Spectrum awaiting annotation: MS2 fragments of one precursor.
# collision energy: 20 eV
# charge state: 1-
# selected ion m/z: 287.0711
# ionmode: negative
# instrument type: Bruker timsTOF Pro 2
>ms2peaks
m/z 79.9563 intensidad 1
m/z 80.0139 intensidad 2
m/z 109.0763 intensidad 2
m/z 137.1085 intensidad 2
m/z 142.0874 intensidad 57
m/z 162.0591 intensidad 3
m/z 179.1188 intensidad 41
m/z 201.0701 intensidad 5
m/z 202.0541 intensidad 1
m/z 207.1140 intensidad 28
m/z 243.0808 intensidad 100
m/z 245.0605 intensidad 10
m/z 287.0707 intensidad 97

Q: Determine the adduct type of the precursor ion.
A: [M-H]-
Q: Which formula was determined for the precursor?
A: C11H15N2O5S-
Q: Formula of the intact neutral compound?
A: C11H16N2O5S
Q: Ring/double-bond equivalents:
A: 5
Q: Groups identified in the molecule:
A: carboxylic acid; sulfonamide; piperidine
Q: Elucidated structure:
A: c1(CS(=O)(=O)N2CC(C(=O)O)CCC2C)ccon1
